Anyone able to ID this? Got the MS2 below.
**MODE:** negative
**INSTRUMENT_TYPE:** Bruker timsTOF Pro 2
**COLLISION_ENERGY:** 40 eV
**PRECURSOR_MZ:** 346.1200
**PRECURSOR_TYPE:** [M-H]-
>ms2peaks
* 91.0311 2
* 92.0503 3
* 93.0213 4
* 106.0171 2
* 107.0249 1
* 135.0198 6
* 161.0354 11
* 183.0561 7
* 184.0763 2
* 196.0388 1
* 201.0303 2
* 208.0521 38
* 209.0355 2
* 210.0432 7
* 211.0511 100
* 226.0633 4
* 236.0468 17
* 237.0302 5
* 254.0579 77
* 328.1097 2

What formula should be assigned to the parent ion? C20H16N3O3-
From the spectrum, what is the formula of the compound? C20H17N3O3
Calculate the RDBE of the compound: 14
Connectivity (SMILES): NC(=O)c1ccccc1NC(=O)c1ccc(OCc2ccccc2)nc1
